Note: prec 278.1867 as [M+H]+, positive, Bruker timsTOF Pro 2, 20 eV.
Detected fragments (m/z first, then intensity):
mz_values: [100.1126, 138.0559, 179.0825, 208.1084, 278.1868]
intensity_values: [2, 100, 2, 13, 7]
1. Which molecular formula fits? C15H23N3O2
2. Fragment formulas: 208.1084 C10H14N3O2+; 138.0559 C7H8NO2+
3. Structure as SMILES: CC(C)c1ocnc1C(=O)N(CCC#N)CC(C)(C)C
